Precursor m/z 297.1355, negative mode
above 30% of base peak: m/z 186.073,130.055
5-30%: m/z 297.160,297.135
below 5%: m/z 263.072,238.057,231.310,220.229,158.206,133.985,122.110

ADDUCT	[M-H]-
NEUTRAL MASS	298.1430
CANDIDATE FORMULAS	C16H18N4O2 (-0.7 ppm), C10H24Cl2N6 (-3.9 ppm), C10H23ClN4O4 (+6.7 ppm); 28 CHNOPSFCl formulas within 10 ppm
FORMULA	C16H18N4O2
PRECURSOR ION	C16H17N4O2-
RDBE	10
GROUPS	amide, lactam, benzene ring, pyrazole
NAME	1-{1-[2-(1H-indazol-6-yl)acetyl]azetidin-3-yl}pyrrolidin-2-one
SMILES	O=C(Cc1ccc2cn[nH]c2c1)N1CC(N2CCCC2=O)C1
INSTRUMENT	Bruker timsTOF Pro 2
COLLISION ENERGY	40 eV
CCS	178.7
